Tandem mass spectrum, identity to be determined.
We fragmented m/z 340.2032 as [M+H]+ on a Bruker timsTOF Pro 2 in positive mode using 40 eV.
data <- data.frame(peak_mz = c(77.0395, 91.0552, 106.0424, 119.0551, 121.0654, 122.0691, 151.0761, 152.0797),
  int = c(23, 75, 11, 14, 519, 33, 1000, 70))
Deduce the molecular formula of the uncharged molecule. C20H25N3O2
Annotated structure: COc1ccc(CNC(c2nc3ccccc3[nH]2)C(C)C)c(OC)c1
